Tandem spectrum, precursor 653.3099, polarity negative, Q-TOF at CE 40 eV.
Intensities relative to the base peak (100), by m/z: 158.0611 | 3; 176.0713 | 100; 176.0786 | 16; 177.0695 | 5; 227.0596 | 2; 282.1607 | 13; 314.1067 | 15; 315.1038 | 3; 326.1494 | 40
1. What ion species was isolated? [2M-H]-
2. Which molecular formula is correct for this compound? C18H21N3O3
3. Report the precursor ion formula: C36H41N6O6-
4. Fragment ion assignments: 326.1494 C18H20N3O3-, 282.1607 C17H20N3O-, 176.0713 C10H10NO2-
5. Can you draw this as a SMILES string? Cc1nn(C)c(C)c1CC(=O)N1Cc2ccccc2CC1C(=O)O
